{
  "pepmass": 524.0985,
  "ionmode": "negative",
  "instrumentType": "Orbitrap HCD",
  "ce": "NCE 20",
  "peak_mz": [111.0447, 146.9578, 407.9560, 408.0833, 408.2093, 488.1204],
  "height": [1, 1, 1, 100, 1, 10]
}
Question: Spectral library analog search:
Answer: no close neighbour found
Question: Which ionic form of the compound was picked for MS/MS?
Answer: [M+Cl]-
Question: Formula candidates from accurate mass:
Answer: C21H28FNO7S2 (0.0 ppm), C25H23N5O2S2 (-0.4 ppm), C17H33ClN3O5PS2 (+0.7 ppm), C17H31Cl2FN5O2PS (-1.3 ppm); 190 CHNOPSFCl formulas within 5 ppm
Question: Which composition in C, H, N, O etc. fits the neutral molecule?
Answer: C25H23N5O2S2
Question: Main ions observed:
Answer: 488.1204 C25H22N5O2S2-
Question: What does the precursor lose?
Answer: ClH (hydrogen chloride) to 488.1204
Question: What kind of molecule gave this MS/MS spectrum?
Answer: Organoheterocyclic compounds > Benzodiazepines > 1,4-benzodiazepines
Question: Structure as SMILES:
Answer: N#Cc1ccc2c(c1)CN(S(=O)(=O)c1cccs1)C(Cc1ccccc1)CN2Cc1cnc[nH]1
